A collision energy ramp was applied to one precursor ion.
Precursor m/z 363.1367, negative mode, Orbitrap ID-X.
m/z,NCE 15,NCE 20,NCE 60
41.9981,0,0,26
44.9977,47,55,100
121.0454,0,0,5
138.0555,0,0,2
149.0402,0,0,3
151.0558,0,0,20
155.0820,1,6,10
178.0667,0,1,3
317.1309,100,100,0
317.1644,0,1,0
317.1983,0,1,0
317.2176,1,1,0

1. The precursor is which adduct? [M+HCOO]-
2. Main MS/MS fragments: 317.1309 C17H18FN2O3-, 41.9981 CNO-
3. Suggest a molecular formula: C17H19FN2O3
4. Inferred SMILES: Cc1c(CNC(=O)C2CCN(C)C(=O)C2)oc2ccc(F)cc12
